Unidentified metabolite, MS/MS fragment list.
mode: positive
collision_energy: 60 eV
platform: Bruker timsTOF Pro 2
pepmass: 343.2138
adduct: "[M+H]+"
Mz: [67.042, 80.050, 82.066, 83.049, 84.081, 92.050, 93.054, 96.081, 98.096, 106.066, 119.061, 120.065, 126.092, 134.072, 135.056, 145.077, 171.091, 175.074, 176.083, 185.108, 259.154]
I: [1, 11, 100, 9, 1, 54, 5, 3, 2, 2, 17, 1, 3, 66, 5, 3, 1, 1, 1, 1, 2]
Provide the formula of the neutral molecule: C19H26N4O2. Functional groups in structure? amide, pyridine, piperidine. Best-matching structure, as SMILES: c1(-c2cccc(C)n2)noc(CC2CCN(C(=O)CCCC)CC2)n1. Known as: 1-(4-{[3-(6-methylpyridin-2-yl)-1,2,4-oxadiazol-5-yl]methyl}piperidin-1-yl)pentan-1-one.
